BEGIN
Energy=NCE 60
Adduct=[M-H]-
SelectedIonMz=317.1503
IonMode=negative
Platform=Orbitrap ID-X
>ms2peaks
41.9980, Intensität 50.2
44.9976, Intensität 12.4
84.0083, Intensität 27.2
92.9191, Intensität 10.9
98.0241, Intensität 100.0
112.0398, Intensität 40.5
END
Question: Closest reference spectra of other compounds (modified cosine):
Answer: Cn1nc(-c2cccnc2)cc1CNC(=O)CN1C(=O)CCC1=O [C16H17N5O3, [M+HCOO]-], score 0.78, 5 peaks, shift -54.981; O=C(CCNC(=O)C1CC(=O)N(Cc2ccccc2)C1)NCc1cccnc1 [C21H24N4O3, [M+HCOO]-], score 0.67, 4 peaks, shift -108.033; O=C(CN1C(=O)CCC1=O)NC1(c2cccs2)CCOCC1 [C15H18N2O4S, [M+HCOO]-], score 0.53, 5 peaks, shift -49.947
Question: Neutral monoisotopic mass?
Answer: 318.1580
Question: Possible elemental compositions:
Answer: C14H26ClF3O2 (+0.7 ppm), C17H22N2O4 (-1.2 ppm), C11H23N6O3P (+2.0 ppm), C17H28ClFS (-2.7 ppm); 20 CHNOPSFCl formulas within 5 ppm
Question: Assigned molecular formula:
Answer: C17H22N2O4
Question: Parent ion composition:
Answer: C17H21N2O4-
Question: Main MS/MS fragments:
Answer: 112.0398 C5H6NO2-, 98.0241 C4H4NO2-, 41.9980 CNO-
Question: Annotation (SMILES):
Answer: c1cccc(CCC(C)(O)CNC(=O)CN2C(=O)CCC2=O)c1
